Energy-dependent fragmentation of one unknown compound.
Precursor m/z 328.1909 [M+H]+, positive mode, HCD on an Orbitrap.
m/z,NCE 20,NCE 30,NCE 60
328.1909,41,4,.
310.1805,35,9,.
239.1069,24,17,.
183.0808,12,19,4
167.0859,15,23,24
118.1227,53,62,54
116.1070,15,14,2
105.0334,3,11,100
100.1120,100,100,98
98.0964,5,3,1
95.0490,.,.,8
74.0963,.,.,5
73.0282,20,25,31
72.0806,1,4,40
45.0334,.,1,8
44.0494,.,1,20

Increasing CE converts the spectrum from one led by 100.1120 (C6H14N+) to one led by 105.0334 (C7H5O+).
1. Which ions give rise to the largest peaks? 310.1805 C20H24NO2+; 239.1069 C16H15O2+; 183.0808 C13H11O+; 167.0859 C13H11+; 118.1227 C6H16NO+; 116.1070 C6H14NO+; 105.0334 C7H5O+; 100.1120 C6H14N+
2. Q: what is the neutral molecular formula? C20H25NO3
3. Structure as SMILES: CCN(CC)CCOC(=O)C(O)(c1ccccc1)c1ccccc1
4. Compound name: Benactyzine
